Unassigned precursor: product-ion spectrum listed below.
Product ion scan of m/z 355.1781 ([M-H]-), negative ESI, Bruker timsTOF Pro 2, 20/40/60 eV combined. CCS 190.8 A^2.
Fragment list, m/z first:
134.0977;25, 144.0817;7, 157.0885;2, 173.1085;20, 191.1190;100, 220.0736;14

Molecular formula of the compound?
C19H24N4O3
Annotated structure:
c1cnc(OC)c(CNC(=O)NCC(=O)Nc2c(C)cc(C)cc2C)c1
